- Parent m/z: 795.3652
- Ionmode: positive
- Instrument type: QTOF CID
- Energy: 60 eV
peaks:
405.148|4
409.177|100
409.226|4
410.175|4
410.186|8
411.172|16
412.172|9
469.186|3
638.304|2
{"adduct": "[2M+Na]+", "formula": "C21H27ClN4O"}
